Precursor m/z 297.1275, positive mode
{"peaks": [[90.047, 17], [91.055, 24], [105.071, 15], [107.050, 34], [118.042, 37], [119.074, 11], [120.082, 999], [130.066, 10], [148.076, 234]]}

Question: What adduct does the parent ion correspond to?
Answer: [M+H]+
Question: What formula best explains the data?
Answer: C14H20N2O3S
Question: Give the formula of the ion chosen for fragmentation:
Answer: C14H21N2O3S+
Question: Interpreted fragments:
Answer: 148.076 C9H10NO+, 120.082 C8H10N+, 118.042 C8H6O+, 107.050 C7H7O+
Question: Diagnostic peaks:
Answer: 91.055 = benzyl/tropylium
Question: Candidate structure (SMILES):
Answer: CNC(=O)c1ccc(CN2CCCS(=O)(=O)CC2)cc1
Question: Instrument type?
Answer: Bruker timsTOF Pro 2
Question: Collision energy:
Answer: 40 eV
Question: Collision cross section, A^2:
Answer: 174.1
